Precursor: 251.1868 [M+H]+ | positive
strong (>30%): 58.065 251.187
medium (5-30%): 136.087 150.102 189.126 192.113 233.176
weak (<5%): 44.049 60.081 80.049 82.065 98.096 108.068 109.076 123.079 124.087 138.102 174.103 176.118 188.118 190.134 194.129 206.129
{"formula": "C13H22N4O", "diagnostic_ions": "58.065 = dimethyliminium", "groups": "alcohol, tertiary amine, pyrrolidine, pyrimidine", "smiles": "CCc1cc(N2CCC(O)(CN(C)C)C2)ncn1", "instrument": "Orbitrap ID-X", "collision_energy": "merged NCE 20/45/60"}
